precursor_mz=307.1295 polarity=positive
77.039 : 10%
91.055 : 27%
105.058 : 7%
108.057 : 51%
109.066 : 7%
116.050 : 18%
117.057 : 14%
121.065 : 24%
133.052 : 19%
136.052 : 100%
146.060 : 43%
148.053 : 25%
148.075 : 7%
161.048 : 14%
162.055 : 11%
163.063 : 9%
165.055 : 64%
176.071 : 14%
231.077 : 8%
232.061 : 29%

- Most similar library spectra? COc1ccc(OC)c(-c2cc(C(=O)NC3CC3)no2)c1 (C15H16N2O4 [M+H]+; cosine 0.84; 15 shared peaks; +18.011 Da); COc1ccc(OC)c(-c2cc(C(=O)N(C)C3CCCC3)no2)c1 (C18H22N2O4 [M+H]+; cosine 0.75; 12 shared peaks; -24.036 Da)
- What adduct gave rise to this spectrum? [M+H]+
- Formula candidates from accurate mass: C12H19FN2O6 (-1.6 ppm), C15H18N2O5 (+2.1 ppm), C14H23ClO5 (-3.8 ppm), C18H23ClS (+4.3 ppm), C10H18F4N2O4 (+6.4 ppm); 38 CHNOPSFCl formulas within 10 ppm
- Give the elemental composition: C15H18N2O5
- Precursor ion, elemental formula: C15H19N2O5+
- Candidate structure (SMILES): COc1ccc(OC)c(-c2cc(C(=O)NCC(C)O)no2)c1
- Which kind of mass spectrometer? Bruker timsTOF Pro 2
- Which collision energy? 40 eV
- Collision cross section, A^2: 175.5
